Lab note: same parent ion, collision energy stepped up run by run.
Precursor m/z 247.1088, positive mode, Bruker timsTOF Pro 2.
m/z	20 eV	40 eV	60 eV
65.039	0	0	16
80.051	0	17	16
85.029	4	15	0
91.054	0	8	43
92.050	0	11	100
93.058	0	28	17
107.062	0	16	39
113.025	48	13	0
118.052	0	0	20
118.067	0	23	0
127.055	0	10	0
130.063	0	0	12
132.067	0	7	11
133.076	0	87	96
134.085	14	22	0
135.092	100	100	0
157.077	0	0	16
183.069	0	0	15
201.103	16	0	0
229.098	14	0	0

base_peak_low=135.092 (C8H11N2+); base_peak_high=92.050 (C6H6N+)
adduct: [M+H]+
fragments: 229.098 C13H13N2O2+, 201.103 C12H13N2O+, 183.069 C12H9NO+, 157.077 C10H9N2+, 135.092 C8H11N2+, 134.085 C8H10N2+, 133.076 C8H9N2+, 118.067 C8H8N+
formula: C13H14N2O3
smiles: O=C(O)C1CC1C(=O)N1CCNc2ccccc21
name: rac-(1R,2R)-2-(1,2,3,4-tetrahydroquinoxaline-1-carbonyl)cyclopropane-1-carboxylic acid
